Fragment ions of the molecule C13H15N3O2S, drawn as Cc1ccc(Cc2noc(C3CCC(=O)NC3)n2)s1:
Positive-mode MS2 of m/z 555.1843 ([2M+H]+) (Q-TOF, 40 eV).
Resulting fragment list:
strong (>30%): 98.062 111.028 153.049 278.096
medium (5-30%): 126.055 126.058 143.084 222.057
Collision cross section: 215.4
